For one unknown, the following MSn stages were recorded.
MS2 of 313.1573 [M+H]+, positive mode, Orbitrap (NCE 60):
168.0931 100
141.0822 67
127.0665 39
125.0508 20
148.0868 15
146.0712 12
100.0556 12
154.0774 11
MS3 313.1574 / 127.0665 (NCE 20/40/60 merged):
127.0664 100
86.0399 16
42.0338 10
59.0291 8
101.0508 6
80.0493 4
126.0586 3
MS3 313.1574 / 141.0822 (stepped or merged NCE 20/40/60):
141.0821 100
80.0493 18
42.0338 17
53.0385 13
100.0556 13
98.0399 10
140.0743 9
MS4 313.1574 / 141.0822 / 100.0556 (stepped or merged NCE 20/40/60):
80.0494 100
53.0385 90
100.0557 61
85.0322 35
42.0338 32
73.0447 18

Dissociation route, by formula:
C16H18FN6+, minus C10H10N4 gives C6H8FN2+
Question: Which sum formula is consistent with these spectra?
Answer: C16H17FN6
Question: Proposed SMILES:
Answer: Cc1nc(C)c(F)c(N2CCN(c3ccc(C#N)nc3)CC2)n1
